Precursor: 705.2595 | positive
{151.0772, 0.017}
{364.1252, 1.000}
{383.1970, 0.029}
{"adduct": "[2M+Na]+", "formula": "C16H18F3N3O2", "rdbe": "8", "instrument": "Bruker timsTOF Pro 2", "collision_energy": "20/40/60 eV combined", "ccs": "260.1"}
